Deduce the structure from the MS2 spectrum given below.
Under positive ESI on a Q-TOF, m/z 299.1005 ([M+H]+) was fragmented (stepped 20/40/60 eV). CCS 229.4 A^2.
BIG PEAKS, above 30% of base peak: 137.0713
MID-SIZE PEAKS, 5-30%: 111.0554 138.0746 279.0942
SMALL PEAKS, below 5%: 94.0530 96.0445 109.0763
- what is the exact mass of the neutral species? 298.0929
- Top-ranked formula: C14H13F3N2O2
- Determine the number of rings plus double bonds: 8
- Predicted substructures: benzene ring; trifluoromethyl
- 2D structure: Cc1cnn(CCOc2ccccc2C(F)(F)F)c(=O)c1
